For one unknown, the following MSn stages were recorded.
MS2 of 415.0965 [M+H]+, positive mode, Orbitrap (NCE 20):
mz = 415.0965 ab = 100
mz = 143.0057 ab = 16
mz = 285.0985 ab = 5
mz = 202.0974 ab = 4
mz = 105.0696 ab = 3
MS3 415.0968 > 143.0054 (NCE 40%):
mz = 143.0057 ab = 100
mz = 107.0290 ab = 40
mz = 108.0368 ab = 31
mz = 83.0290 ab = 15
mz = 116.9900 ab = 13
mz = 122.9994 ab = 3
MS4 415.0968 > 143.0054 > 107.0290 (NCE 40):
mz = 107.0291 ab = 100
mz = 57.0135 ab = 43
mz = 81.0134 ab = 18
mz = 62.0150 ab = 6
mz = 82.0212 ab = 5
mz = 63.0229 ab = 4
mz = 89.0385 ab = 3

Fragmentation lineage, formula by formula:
C20H17ClFN4O3+ -(C13H12N4O3)-> C7H5ClF+ -(ClH)-> C7H4F+
Formula: C20H16ClFN4O3
Smiles: CCOc1ccc(-n2ccn3c(=O)n(Cc4c(F)cccc4Cl)nc3c2=O)cc1
